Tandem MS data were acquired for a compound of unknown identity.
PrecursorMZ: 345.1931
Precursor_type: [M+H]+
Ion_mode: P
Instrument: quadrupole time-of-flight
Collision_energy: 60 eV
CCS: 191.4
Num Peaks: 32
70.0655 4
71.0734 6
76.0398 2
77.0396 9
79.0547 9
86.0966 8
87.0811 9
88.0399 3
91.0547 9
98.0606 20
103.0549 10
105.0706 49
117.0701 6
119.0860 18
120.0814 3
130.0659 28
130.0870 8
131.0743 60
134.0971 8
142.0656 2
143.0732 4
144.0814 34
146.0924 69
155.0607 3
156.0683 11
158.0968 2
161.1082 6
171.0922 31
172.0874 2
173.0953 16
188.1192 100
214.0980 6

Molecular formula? C18H24N4O3. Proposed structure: COC(=O)NC(C(=O)Nc1cc(-c2cc(C)cc(C)c2)n[nH]1)C(C)C. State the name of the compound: methyl N-(1-{[3-(3,5-dimethylphenyl)-1H-pyrazol-5-yl]carbamoyl}-2-methylpropyl)carbamate.
